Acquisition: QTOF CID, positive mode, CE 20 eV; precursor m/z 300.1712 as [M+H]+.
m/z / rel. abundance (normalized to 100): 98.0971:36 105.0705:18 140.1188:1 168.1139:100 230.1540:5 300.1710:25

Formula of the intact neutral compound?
C17H21N3O2
SMILES:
Cc1cccc(CC(=O)N2CCCCCC2c2ncon2)c1
